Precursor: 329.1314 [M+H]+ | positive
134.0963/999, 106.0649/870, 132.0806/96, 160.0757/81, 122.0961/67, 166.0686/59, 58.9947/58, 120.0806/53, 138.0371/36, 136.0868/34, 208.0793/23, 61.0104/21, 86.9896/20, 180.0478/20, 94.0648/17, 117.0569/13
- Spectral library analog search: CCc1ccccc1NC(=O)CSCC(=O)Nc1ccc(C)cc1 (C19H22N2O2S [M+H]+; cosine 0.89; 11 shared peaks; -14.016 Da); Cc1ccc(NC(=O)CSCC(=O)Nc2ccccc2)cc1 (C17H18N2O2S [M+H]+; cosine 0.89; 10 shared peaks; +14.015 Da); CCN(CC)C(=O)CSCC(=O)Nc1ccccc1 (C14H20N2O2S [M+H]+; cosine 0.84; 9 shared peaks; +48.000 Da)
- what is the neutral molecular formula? C18H20N2O2S
- Peak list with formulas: 134.0963 C9H12N+; 132.0806 C9H10N+; 106.0649 C7H8N+
- From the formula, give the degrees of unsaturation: 10
- Functional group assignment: amide, thioether, benzene ring
- Structure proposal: Cc1ccc(NC(=O)CSCC(=O)Nc2ccccc2)c(C)c1
- MS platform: Orbitrap ID-X
- Energy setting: NCE 60%
